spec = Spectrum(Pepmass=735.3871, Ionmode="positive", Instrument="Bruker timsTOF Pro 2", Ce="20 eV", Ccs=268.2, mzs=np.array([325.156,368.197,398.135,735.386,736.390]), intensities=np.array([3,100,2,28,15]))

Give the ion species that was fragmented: [2M+H]+. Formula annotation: C21H25N3O3. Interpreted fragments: 368.197 C21H26N3O3+, 325.156 C19H21N2O3+. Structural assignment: COc1cccc(CC(=O)N2CCc3ccc(NC(=O)CC(C)N)cc32)c1.
